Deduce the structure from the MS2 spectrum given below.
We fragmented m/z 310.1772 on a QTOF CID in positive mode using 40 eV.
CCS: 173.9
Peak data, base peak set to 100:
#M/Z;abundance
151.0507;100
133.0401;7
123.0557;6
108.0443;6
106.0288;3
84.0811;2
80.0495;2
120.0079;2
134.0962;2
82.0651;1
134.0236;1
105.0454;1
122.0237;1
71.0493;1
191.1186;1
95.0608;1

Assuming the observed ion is [M+H]+, M is 310.1772 - 1.0073 = 309.1699 Da.
10 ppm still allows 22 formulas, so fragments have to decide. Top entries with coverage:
C15H23N3O4 +3.5 ppm, 100%
C13H20FN7O -4.6 ppm, 100%
C14H26F2NO2P +9.7 ppm, 89%
Result: C15H23N3O4 (+3.5 ppm, RDBE 6). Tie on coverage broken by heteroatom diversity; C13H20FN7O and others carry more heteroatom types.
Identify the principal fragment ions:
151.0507 C7H7N2O2+, loss of C8H17NO2
133.0401 C7H5N2O+, loss of C8H19NO3
123.0557 C6H7N2O+, loss of C9H17NO3
108.0443 C6H6NO+, loss of C9H18N2O3
Substructures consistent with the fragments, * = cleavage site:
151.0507 *C(=O)c1cc(C(N)=O)cn1C
123.0557 *c1cc(C(N)=O)cn1C
Best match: 5-[6-(methoxymethyl)-2,2-dimethylmorpholine-4-carbonyl]-1-methyl-1H-pyrrole-3-carboxamide (C15H23N3O4), SMILES COCC1CN(C(=O)c2cc(C(N)=O)cn2C)CC(C)(C)O1
